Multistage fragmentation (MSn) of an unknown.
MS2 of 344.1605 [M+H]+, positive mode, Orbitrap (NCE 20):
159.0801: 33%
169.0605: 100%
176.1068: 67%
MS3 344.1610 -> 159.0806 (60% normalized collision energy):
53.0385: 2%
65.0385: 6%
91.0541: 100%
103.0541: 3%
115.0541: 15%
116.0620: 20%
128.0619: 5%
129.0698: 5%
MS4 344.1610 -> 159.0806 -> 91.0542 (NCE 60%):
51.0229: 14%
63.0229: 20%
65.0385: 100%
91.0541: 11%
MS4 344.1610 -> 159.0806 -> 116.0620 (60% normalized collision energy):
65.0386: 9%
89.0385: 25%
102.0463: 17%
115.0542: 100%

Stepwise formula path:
C18H22N3O4+ -(C7H11N3O3)-> C11H11O+ -(C4H4O)-> C7H7+
C18H22N3O4+ -(C7H11N3O3)-> C11H11O+ -(C2H3O)-> C9H8+
So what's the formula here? C18H21N3O4
Resolved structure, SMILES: O=C(NCc1cn(CCO)c(=O)[nH]c1=O)c1ccc2c(c1)CCCC2
